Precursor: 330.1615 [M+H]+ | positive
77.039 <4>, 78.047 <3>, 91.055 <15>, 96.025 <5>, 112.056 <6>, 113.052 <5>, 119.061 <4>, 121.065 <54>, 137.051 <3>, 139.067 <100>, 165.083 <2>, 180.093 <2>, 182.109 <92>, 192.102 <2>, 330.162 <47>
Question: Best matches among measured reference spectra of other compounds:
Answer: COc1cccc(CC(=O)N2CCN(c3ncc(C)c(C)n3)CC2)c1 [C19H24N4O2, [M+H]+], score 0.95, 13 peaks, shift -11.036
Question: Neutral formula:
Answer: C18H20FN3O2
Question: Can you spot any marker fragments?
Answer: 91.055 = benzyl/tropylium, 77.039 = phenyl
Question: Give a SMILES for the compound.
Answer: COc1cccc(CC(=O)N2CCN(c3ncccc3F)CC2)c1
Question: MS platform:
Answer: Bruker timsTOF Pro 2
Question: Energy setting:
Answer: stepped 20/40/60 eV
Question: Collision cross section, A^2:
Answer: 165.7
